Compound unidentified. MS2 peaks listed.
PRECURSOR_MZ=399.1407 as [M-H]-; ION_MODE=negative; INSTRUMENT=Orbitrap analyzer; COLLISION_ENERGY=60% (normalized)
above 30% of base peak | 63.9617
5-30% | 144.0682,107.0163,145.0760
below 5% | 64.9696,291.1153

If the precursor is [M-H]-, then M = 399.1407 + 1.0073 = 400.1480 Da.
73 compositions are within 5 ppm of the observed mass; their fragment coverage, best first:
C18H28N2O4S2 -2.7 ppm, 100%
C12H29N6O3PS2 -0.1 ppm, 94%
C11H25FN8O3S2 +1.2 ppm, 94%
C20H29ClO4S +1.2 ppm, 79%
C12H29N6O3PS2 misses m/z 145.0760; C18H28N2O4S2 gets it as C9H9N2-.
Highest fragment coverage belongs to C18H28N2O4S2, which deviates by -2.7 ppm and has RDBE 6.
Subformula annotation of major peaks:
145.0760 C9H9N2-, loss of C9H18O4S2
144.0682 C9H8N2-, loss of C9H19O4S2
107.0163 C3H7O2S-, loss of C15H20N2O2S
64.9696 HO2S-, loss of C18H26N2O2S
63.9617 O2S-, loss of C18H27N2O2S
Note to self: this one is CCCS(=O)(=O)N1CCCc2cc(NS(=O)(=O)C3CCCCC3)ccc21, C18H28N2O4S2.
